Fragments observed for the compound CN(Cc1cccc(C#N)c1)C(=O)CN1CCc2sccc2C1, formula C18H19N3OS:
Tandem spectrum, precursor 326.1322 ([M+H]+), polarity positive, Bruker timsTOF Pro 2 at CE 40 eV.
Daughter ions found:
# small [≤ 5 %]
154.0498 / 147.0932 / 125.0417 / 111.0263 / 89.0386
# medium [5–30 %]
216.1137 / 145.0767 / 123.0272
# large [> 30 %]
159.0926 / 152.0536 / 116.0500
